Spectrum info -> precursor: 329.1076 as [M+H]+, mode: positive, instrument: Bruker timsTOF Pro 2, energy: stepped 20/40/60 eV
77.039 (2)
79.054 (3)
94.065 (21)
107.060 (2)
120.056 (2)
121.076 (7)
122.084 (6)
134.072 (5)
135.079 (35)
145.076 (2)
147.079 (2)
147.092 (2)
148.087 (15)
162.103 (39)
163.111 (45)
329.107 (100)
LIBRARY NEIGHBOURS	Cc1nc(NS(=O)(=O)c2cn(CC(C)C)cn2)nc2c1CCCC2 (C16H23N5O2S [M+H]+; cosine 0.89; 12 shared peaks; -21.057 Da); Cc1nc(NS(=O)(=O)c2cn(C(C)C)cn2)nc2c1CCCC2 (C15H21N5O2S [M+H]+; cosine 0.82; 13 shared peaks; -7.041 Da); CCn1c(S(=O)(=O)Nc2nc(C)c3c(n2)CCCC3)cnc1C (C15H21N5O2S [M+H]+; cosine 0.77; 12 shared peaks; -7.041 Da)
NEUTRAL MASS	328.0994
CANDIDATE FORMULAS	C9H16N10S2 (+0.7 ppm), C14H10F2N8 (+2.1 ppm), C16H16N4O2S (+2.8 ppm), C16H13FN4O3 (+9.6 ppm); 72 CHNOPSFCl formulas within 10 ppm
FORMULA	C16H16N4O2S
SMILES	Cc1nc(NS(=O)(=O)c2ccc(C#N)cc2)nc2c1CCCC2
